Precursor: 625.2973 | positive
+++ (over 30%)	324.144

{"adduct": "[2M+Na]+", "formula": "C15H19N5O2", "instrument": "Bruker timsTOF Pro 2", "collision_energy": "20 eV", "ccs": "248.6"}
